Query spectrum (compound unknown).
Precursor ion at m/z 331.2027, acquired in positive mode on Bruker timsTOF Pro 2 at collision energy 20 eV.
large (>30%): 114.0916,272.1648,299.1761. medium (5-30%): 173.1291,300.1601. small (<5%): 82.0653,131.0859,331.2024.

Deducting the [M+H]+ adduct from the precursor gives 331.2027 - 1.0073 = 330.1954 Da.
26 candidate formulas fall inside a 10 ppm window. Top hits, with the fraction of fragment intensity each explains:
C10H28FN6O3P +2.9 ppm, 98%
C19H26N2O3 +3.3 ppm, 100%
C9H24F2N8O3 +4.5 ppm, 100%
C13H27N6O2P +6.4 ppm, 74%
C12H23FN8O2 +7.9 ppm, 74%
Result: C19H26N2O3 (+3.3 ppm, RDBE 8). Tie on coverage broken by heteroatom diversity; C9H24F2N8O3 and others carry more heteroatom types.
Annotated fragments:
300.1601 C18H22NO3+, loss of methylamine (CH5N)
299.1761 C18H23N2O2+, loss of methanol (CH4O)
272.1648 C17H22NO2+, loss of C2H5NO
173.1291 C8H17N2O2+, loss of C11H10O
114.0916 C6H12NO+, loss of C13H15NO2
For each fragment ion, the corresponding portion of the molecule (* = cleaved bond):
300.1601 *C(=O)C1(COC)CCCN1C(=O)Cc1ccc2c(c1)CCC2
299.1761 *CC1(C(=O)NC)CCCN1C(=O)Cc1ccc2c(c1)CCC2
272.1648 *C1(COC)CCCN1C(=O)Cc1ccc2c(c1)CCC2
173.1291 *N1CCCC1(COC)C(=O)NC
Formula C19H26N2O3 - structure CNC(=O)C1(COC)CCCN1C(=O)Cc1ccc2c(c1)CCC2.
